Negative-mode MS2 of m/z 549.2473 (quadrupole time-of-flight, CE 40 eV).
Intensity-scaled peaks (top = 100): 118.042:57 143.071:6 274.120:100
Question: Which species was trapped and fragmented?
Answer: [2M-H]-
Question: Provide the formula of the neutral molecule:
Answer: C14H17N3O3
Question: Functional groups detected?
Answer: carboxylic acid; nitrile; pyridine
Question: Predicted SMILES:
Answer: N#Cc1ccnc(NCC(C(=O)O)C2CCOCC2)c1
